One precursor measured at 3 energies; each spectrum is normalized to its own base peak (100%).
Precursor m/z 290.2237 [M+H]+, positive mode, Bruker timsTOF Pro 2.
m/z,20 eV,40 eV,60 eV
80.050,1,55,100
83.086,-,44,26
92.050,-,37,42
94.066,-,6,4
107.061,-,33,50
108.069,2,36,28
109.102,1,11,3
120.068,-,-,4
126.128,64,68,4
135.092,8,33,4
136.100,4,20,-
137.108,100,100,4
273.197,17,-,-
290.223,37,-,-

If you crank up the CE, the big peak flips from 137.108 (C8H13N2+) to 80.050 (C5H6N+).
{"fragments": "273.197 C17H25N2O+; 137.108 C8H13N2+; 136.100 C8H12N2+; 135.092 C8H11N2+; 126.128 C8H16N+; 109.102 C8H13+; 108.069 C6H8N2+; 107.061 C6H7N2+", "formula": "C17H27N3O", "smiles": "CCN(Cc1ccncc1)C(=O)C(N)CC1CCCCC1"}
